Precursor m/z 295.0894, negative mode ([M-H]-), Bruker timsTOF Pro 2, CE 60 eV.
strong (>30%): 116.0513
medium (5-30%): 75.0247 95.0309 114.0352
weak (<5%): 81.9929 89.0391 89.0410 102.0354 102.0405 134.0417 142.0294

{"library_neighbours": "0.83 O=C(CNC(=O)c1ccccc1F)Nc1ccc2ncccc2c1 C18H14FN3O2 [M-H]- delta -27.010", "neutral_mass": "296.0961", "formula": "C17H13FN2O2", "precursor_ion": "C17H12FN2O2-", "fragments": "114.0352 C8H4N-; 102.0354 C7H4N-; 95.0309 C6H4F-", "smiles": "C#Cc1cccc(NC(=O)CNC(=O)c2ccccc2F)c1"}
